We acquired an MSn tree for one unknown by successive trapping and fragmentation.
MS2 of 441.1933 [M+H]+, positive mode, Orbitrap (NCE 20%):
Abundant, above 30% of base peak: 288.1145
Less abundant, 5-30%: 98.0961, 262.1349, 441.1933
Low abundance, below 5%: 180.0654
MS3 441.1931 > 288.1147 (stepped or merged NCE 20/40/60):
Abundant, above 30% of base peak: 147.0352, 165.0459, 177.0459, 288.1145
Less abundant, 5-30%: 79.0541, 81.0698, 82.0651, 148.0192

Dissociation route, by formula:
C23H26FN4O4+ -(C8H11NO2)-> C15H15FN3O2+
FORMULA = C23H25FN4O4
SMILES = COc1ccc(NC(=O)N2CCC(Cn3cnc4cc(F)ccc4c3=O)CC2)c(OC)c1
